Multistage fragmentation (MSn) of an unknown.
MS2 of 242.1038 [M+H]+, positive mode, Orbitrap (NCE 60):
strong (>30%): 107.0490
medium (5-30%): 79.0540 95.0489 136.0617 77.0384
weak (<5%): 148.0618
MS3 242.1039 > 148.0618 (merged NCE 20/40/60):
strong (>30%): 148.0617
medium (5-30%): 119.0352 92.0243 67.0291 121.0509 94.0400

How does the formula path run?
C12H12N5O+ -(C6H6O)-> C6H6N5+
1. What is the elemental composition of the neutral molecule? C12H11N5O
2. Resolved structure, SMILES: c1(O)cccc(CNc2ncnc3nc[nH]c23)c1
